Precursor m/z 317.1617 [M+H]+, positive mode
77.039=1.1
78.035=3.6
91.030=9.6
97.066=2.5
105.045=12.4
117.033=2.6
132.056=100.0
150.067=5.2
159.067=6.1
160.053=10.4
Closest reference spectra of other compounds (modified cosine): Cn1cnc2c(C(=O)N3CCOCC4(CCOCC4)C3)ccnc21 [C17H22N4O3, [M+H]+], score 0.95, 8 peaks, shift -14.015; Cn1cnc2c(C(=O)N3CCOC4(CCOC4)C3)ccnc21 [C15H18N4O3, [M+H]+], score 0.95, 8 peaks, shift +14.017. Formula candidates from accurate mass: C13H27ClF2N2S (-2.3 ppm), C16H20N4O3 (+2.8 ppm), C13H26F2O4S (+7.7 ppm), C16H23ClF2N2 (+8.4 ppm), C11H18F2N8O (-8.7 ppm); 36 CHNOPSFCl formulas within 10 ppm. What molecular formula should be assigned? C16H20N4O3. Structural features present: amide; pyridine; morpholine; imidazole. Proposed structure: n1ccc(C(=O)N2CCOC3(CCCOC3)C2)c2ncn(C)c12. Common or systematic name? 4-{3-methyl-3H-imidazo[4,5-b]pyridine-7-carbonyl}-1,8-dioxa-4-azaspiro[5.5]undecane. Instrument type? Bruker timsTOF Pro 2. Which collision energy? 60 eV. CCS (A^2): 171.2.
